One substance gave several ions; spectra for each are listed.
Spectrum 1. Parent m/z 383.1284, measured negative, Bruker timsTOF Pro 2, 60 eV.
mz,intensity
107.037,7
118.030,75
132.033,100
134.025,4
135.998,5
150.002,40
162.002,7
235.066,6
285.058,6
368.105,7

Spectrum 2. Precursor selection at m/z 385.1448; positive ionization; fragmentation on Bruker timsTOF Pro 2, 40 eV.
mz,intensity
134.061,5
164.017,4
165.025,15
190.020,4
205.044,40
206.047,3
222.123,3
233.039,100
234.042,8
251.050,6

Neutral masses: 384.1357 from 383.1284 as [M-H]-, 384.1375 from 385.1448 as [M+H]+.
Q: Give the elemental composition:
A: C18H20N6O2S
Q: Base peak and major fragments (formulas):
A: from the [M-H]- precursor, 368.105 C17H16N6O2S-; 162.002 C8H4NOS-; 150.002 C7H4NOS-; 135.998 C5H2N3S-; 107.037 C4H3N4-
Q: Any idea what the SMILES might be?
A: COc1ccc(Nc2nc(C(=O)N3CCCC3c3nncn3C)cs2)cc1
Q: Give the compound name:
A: N-(4-methoxyphenyl)-4-[2-(4-methyl-4H-1,2,4-triazol-3-yl)pyrrolidine-1-carbonyl]-1,3-thiazol-2-amine
